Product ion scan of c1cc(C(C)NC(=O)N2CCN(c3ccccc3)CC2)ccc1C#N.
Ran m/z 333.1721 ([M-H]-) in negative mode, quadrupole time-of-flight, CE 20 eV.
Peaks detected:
m/z 102.0350 [13][C7H4N-]  156.0326 [4][C9H4N2O-]  161.1083 [84][C10H13N2-]  171.0563 [100][C10H7N2O-]  333.1729 [66][C20H21N4O-]
Ion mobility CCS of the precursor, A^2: 190.1
